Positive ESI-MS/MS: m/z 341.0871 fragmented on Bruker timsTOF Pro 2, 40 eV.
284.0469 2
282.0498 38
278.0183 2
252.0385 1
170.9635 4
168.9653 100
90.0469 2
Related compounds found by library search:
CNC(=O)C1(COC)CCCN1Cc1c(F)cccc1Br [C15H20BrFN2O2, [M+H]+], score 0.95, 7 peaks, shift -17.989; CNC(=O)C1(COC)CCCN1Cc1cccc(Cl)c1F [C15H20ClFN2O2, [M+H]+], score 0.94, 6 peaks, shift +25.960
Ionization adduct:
[M+H]+
Monoisotopic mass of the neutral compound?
340.0786
Give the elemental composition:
C15H21BrN2O2
Interpret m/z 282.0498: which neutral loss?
C2H5NO
Total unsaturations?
6
Detected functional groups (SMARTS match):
amide; methoxy; tertiary amine; benzene ring; pyrrolidine; aryl bromide
Substance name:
1-[(3-bromophenyl)methyl]-2-(methoxymethyl)-N-methylpyrrolidine-2-carboxamide
Structure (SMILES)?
c1ccc(CN2CCCC2(COC)C(=O)NC)cc1Br
